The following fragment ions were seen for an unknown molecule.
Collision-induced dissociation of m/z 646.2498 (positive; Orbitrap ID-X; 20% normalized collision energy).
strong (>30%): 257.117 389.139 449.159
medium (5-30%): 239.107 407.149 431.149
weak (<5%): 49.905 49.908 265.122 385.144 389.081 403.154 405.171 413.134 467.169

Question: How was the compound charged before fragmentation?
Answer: [M+NH4]+
Question: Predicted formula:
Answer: C32H36O13
Question: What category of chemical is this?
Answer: Phenylpropanoids and polyketides / Macrolides and analogues
Question: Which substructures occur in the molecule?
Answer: lactone; phenol; alcohol; glycoside; benzene ring
Question: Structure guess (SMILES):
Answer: O(C1OC=C2C(=O)OCCc3ccc(O)c(c3)Oc3ccc(cc3)CCOC(=O)CC2C1=CC)C1OC(CO)C(O)C(O)C1O
Question: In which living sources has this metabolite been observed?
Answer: Fraxinus uhdei
